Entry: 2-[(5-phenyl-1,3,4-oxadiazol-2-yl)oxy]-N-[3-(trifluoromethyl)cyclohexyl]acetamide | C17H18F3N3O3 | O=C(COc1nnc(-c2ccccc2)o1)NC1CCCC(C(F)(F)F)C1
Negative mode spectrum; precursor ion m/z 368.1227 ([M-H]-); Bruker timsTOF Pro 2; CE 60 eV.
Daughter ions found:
(77.040;12) "C6H5-", (77.042;5), (97.005;100) "C3HN2O2-", (102.035;83), (120.043;5), (120.045;10), (120.047;8), (124.055;12) "C7H7FN-", (126.071;9) "C7H9FN-", (144.060;6), (248.073;9), (248.079;54)
Collision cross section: 189.6
